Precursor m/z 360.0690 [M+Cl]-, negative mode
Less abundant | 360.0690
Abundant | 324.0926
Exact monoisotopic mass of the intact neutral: 325.0997. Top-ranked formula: C16H15N5OS. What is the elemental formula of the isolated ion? C16H15ClN5OS-. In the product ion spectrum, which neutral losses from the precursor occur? ClH (hydrogen chloride) to 324.0926. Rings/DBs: 12. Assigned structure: c1(-c2nc(NCC(=O)NC3CC3)c3ccsc3n2)ccccn1. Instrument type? Orbitrap ID-X. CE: NCE 15.
